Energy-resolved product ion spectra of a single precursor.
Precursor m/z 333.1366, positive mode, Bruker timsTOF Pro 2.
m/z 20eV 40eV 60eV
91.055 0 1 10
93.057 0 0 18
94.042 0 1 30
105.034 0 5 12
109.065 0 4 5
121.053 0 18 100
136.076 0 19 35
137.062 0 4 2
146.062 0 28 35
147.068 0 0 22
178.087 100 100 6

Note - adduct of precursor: [M+H]+. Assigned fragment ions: 178.087 C10H12NO2+; 146.062 C9H8NO+; 136.076 C8H10NO+; 105.034 C7H5O+; 93.057 C6H7N+; 91.055 C7H7+. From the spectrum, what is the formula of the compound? C18H21ClN2O2. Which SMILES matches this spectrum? COc1ccc(CNCc2ccc(C)c(Cl)c2)cc1NC(C)=O.
